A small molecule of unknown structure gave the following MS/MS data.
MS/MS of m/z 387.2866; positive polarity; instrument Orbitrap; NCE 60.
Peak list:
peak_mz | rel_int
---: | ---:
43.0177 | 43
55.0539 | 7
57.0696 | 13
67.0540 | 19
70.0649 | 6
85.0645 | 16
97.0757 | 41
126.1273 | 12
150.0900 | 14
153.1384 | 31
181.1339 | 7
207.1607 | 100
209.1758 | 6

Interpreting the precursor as [M+H]+ gives M = 387.2866 - 1.0073, i.e. 386.2793 Da.
Against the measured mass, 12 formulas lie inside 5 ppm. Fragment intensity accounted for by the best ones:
C21H34N6O -0.2 ppm, 100%
C18H35FN6O2 -3.2 ppm, 100%
C20H38N2O5 +3.2 ppm, 62%
C19H39N4O2P -4.5 ppm, 100%
C20H39ClN4O -5.0 ppm, 64%
Coverage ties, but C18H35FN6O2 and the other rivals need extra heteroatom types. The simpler C21H34N6O is right (-0.2 ppm; RDBE 8).
Breaking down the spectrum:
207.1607 C11H19N4+, loss of C10H16N2O
150.0900 C7H10N4+, loss of C14H25N2O
126.1273 C8H16N+, loss of C13H19N5O
97.0757 C5H9N2+, loss of C16H26N4O
85.0645 C5H9O+, loss of C16H26N6
67.0540 C5H7+, loss of C16H28N6O
57.0696 C4H9+, loss of C17H26N6O; butyl cation
55.0539 C4H7+, loss of C17H28N6O
43.0177 C2H3O+, loss of C19H32N6
Explained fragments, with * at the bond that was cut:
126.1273 *N1CCC(C(C)(C)C)C1
97.0757 *n1nc(C)cc1C
85.0645 *CC1CCCO1
67.0540 *C(*)C(C)(C)C
So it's Cc1cc(C)n(Cc2nnc(N3CCC(C(C)(C)C)C3)n2CC2CCCO2)n1, which fits C21H34N6O.
